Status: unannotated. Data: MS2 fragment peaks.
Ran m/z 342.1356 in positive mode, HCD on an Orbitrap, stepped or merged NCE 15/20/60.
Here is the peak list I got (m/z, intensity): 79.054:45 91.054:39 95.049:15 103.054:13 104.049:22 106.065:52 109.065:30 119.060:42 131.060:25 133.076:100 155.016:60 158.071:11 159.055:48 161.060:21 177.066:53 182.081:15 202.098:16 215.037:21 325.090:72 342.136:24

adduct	[M+H]+
formula	C17H16FN5O2
smiles	Cc1ccc(-n2nnc(C(=O)NCCOc3ccc(F)cc3)n2)cc1
